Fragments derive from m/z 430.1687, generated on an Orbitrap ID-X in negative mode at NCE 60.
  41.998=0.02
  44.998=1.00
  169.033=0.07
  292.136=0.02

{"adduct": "[M+HCOO]-", "formula": "C22H27NO3S", "groups": "amide; sulfone; benzene ring", "smiles": "CCS(=O)(=O)c1ccc(C(C)NC(=O)C2(c3cccc(C)c3)CCC2)cc1"}
